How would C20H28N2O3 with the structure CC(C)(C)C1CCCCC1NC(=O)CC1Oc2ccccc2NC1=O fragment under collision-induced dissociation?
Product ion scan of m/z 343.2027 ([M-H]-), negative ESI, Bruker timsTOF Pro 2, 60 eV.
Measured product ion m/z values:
90.0341 = 20 (C6H4N-)
107.0373 = 244 (C6H5NO-)
108.0449 = 1000 (C6H6NO-)
118.0302 = 413 (C7H4NO-)
134.0250 = 371 (C7H4NO2-)
144.0455 = 44 (C9H6NO-)
